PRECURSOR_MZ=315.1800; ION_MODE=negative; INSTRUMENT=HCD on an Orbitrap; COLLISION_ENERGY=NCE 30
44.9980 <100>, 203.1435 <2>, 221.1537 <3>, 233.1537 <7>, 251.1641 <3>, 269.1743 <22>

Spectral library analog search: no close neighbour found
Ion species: [M+HCOO]-
Q: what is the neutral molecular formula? C15H26O4
Parent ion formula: C16H27O6-
Major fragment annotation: 269.1743 C15H25O4-; 233.1537 C15H21O2-
What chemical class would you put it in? Organooxygen compounds / Alcohols and polyols
Write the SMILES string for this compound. CC1(C)CCCC2(C)C1C(O)C=C(CO)C2(O)CO
Which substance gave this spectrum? 12-Hydroxy-6-epi-albrassitriol
Genus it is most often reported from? Aspergillus
